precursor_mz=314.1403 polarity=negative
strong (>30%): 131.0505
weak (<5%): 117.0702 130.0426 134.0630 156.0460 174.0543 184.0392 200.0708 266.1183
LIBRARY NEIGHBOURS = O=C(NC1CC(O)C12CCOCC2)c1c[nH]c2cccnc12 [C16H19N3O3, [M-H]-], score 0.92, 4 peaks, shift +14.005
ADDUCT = [M-H]-
CANDIDATE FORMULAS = C11H21N7O2S (-0.5 ppm), C18H21NO4 (+1.6 ppm), C16H20F3NO2 (+9.4 ppm); 35 CHNOPSFCl formulas within 10 ppm
FORMULA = C18H21NO4
FRAGMENTS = 184.0392 C11H6NO2-; 156.0460 C10H6NO-; 131.0505 C9H7O-; 130.0426 C9H6O-
RDBE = 9
GROUPS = amide; alcohol; benzene ring; furan
SMILES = Cc1oc2ccccc2c1C(=O)NC1CC(O)C12CCOCC2
INSTRUMENT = Bruker timsTOF Pro 2
COLLISION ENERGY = 40 eV
CCS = 176.7
